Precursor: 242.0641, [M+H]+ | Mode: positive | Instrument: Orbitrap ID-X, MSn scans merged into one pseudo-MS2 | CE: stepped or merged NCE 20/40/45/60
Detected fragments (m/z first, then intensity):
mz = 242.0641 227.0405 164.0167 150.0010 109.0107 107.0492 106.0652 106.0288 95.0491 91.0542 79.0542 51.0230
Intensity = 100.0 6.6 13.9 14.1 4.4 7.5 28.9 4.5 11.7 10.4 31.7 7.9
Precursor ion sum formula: C14H12NOS+. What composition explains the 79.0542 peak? C6H7+. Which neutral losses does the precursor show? CH3 (a methyl radical) to 227.0405. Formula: C14H11NOS. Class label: Organoheterocyclic compounds / Benzothiazoles. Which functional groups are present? benzene ring. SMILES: Cc1ccc(-n2sc3ccccc3c2=O)cc1. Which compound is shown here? PBIT.
